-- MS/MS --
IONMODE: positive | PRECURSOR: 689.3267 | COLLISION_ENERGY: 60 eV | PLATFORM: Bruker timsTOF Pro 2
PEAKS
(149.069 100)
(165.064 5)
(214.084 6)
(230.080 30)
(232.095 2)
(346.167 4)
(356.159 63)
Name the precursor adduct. [2M+Na]+
What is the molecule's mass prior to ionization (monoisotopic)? 333.1689
Give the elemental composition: C17H23N3O4
Ion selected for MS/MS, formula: C34H46N6NaO8+
Top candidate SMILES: CCOc1ccc(-c2nonc2NC(=O)CC(C)C)cc1OCC
Can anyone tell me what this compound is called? N-[4-(3,4-diethoxyphenyl)-1,2,5-oxadiazol-3-yl]-3-methylbutanamide
